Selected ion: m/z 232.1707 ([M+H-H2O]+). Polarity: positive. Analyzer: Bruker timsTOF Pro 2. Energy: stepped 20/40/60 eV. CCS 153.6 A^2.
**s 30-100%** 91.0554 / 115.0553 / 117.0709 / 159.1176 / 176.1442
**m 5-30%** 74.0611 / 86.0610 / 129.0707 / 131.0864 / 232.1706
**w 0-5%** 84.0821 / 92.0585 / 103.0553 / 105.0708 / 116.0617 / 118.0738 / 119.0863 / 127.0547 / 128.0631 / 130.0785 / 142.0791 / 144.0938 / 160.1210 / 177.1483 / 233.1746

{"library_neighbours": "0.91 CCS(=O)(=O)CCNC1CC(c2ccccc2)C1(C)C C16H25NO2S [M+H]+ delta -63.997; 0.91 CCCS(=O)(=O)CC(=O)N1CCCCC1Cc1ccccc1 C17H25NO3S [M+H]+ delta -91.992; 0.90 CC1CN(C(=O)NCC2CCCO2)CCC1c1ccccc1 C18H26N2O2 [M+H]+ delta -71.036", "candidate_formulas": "C12H24FNO3 (-0.1 ppm), C8H23N7S (+1.7 ppm), C15H23NO2 (+4.5 ppm), C10H24ClN5 (+7.9 ppm), C12H27NO2S (-9.1 ppm)", "formula": "C15H23NO2", "diagnostic_ions": "91.0554 = benzyl/tropylium", "groups": "amide, alcohol, benzene ring", "smiles": "CCC(=O)NCC(C)(Cc1ccccc1)C(C)O", "name": "N-(2-benzyl-3-hydroxy-2-methylbutyl)propanamide"}
